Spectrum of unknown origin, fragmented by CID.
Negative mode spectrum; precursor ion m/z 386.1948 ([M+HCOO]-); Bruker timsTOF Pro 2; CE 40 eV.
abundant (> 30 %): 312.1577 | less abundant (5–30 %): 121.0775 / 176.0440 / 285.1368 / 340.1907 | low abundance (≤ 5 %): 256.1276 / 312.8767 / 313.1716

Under [M+HCOO]-, neutral M equals 386.1948 - 44.9982 = 341.1966 Da.
30 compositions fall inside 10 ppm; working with C17H23N7O (+0.6 ppm; RDBE 10).
Formulas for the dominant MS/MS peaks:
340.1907 C17H22N7O-, loss of formic acid from the adduct (CH2O2)
312.1577 C15H18N7O-, loss of C3H6O2 (methyl acetate or propionic acid)
121.0775 C7H9N2-, loss of C11H15N5O3
Cleaved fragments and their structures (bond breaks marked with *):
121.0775 *C(*)c1nccn1C1CC1
Match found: C17H23N7O / CC1(C)CN(C(=O)c2nc3n(n2)CCCN3)C1c1nccn1C1CC1
